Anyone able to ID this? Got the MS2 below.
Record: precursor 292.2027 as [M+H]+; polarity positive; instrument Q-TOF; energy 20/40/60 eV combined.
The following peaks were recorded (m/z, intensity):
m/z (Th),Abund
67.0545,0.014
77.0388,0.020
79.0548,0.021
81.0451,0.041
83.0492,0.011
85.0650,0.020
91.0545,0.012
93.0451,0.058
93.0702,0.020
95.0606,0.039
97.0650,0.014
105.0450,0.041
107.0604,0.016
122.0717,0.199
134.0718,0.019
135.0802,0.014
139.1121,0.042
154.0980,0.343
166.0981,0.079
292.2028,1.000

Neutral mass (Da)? 291.1947. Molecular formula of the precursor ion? C16H26N3O2+. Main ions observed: 166.0981 C8H12N3O+; 154.0980 C7H12N3O+; 139.1121 C9H15O+; 122.0717 C6H8N3+; 93.0451 C5H5N2+. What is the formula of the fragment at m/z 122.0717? C6H8N3+. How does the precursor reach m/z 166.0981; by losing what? C8H14O. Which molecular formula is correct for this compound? C16H25N3O2. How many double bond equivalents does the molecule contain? 6. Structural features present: methoxy; aniline nitrogen; pyrimidine. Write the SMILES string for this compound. COCc1nc(C)cc(NC(C2CC2)C2CCCCO2)n1.
